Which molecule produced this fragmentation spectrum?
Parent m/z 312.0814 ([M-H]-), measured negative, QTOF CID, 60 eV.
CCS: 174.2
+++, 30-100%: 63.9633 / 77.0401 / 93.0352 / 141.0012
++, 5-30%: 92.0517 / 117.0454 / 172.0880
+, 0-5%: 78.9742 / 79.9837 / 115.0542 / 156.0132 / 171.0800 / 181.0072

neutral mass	313.0885
formula	C16H15N3O2S
smiles	c1(S(=O)(=O)Nc2cc(-c3ccccc3C)n[nH]2)ccccc1
